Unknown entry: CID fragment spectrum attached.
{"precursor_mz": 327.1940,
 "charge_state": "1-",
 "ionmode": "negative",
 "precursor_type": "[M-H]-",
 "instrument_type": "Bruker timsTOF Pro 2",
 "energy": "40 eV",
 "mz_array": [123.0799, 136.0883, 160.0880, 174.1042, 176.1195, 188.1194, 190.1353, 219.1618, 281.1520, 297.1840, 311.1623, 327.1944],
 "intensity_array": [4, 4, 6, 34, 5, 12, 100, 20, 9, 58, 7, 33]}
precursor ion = C17H23N6O-
neutral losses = CH2O (formaldehyde) to 297.1840
formula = C17H24N6O
groups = alcohol; aniline nitrogen; pyrrolidine; pyrimidine
smiles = CC(C)c1n[nH]c(C2CN(c3nccc(CO)n3)CC2C2CC2)n1
name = {2-[(3R,4R)-3-cyclopropyl-4-[3-(propan-2-yl)-1H-1,2,4-triazol-5-yl]pyrrolidin-1-yl]pyrimidin-4-yl}methanol
